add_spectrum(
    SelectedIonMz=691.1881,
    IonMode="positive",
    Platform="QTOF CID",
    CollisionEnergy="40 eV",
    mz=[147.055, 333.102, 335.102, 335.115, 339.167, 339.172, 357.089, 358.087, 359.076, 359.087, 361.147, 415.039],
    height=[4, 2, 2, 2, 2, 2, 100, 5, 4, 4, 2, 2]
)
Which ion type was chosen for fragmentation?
[2M+Na]+
Exact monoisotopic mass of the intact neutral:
334.0987
What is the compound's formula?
C16H18N2O4S
Functional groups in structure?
amide, sulfone, methoxy, benzene ring, pyridine
Best-matching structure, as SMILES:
COc1ccc(NC(=O)c2ccccc2S(=O)(=O)C(C)C)cn1
